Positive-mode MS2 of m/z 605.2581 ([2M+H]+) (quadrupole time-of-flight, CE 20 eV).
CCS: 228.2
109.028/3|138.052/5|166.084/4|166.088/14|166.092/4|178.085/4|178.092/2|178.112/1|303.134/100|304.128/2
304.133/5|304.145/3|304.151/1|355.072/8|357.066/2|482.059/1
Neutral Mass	302.1267
Formula	C16H18N2O4
Smiles	C(Oc1ccc(CNC(=O)c2ccc(C)o2)cc1)C(=O)NC
Name	5-methyl-N-({4-[(methylcarbamoyl)methoxy]phenyl}methyl)furan-2-carboxamide
